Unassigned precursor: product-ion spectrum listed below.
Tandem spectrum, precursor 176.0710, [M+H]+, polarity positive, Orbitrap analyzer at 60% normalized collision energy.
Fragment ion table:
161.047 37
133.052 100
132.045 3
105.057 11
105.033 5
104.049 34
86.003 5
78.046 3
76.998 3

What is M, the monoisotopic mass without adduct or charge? 175.0633
Give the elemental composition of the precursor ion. C10H10NO2+
Product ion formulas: 161.047 C9H7NO2+, 133.052 C8H7NO+
Losses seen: CH3 (a methyl radical) to 161.047
What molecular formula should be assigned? C10H9NO2
Anyone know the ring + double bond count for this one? 7
Identify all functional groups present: methoxy; benzene ring; pyridine
Proposed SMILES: COc1c[nH]c(=O)c2ccccc12
What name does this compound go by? 4-methoxy-2h-isoquinolin-1-one
